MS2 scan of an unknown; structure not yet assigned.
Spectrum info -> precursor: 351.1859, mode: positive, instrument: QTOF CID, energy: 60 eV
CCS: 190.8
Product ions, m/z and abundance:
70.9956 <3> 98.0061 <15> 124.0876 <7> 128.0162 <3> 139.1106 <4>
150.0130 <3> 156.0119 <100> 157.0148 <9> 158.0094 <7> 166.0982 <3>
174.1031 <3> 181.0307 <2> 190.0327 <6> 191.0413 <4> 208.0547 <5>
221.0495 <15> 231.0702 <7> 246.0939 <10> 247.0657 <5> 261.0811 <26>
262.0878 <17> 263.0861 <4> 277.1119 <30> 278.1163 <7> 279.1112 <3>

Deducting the [M+H]+ adduct from the precursor gives 351.1859 - 1.0073 = 350.1786 Da.
Within 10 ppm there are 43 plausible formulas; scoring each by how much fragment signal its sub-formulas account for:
C15H31N2O3PS -1.9 ppm, 82%
C15H20F2N8 +2.1 ppm, 77%
C17H26N4O2S +2.8 ppm, 88%
C13H26N4O7 -4.4 ppm, 69%
C12H27ClN8S +5.2 ppm, 83%
C17H26N4O2S (+2.8 ppm, RDBE 7) gives the best fit to the product ions.
Proposed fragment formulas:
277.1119 C13H17N4OS+, loss of C4H10O
261.0811 C12H13N4OS+, loss of C5H14O
247.0657 C11H11N4OS+, loss of C6H16O
231.0702 C11H11N4S+, loss of C6H16O2
221.0495 C9H9N4OS+, loss of C8H18O
156.0119 C6H6NO2S+, loss of C11H21N3
98.0061 C4H4NS+, loss of C13H23N3O2
Output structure COCc1nc(C(=O)Nc2cc(C(C)(C)C)nn2C(C)(C)C)cs1, formula C17H26N4O2S.
